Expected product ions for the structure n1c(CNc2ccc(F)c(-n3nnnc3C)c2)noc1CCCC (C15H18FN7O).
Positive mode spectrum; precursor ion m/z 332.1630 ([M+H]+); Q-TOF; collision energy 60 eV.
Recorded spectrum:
Mz 83.030 Int 13
Mz 90.034 Int 11 = C6H4N+
Mz 105.045 Int 10 = C6H5N2+
Mz 108.025 Int 18 = C6H3FN+
Mz 110.040 Int 25 = C6H5FN+
Mz 122.040 Int 12 = C7H5FN+
Mz 131.061 Int 13
Mz 137.051 Int 9
Mz 149.051 Int 57
Mz 150.059 Int 100
Mz 164.062 Int 7 = C8H7FN3+
Mz 178.078 Int 11 = C9H9FN3+
CCS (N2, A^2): 182.9
